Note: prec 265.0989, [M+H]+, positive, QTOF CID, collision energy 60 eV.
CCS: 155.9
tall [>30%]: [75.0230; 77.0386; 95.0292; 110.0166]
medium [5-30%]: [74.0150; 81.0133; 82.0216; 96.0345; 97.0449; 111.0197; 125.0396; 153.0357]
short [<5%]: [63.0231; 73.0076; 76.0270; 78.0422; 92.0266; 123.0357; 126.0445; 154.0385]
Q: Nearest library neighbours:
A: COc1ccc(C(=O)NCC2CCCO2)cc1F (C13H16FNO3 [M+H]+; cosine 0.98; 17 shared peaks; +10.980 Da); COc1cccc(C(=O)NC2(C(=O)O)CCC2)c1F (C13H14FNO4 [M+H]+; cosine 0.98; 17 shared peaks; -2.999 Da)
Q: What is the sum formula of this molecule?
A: C13H13FN2O3
Q: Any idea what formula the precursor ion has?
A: C13H14FN2O3+
Q: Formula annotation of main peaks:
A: 110.0166 C6H3FO+; 95.0292 C6H4F+; 75.0230 C6H3+
Q: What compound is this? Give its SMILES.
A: COc1ccc(C(=O)NCc2cc(C)on2)cc1F
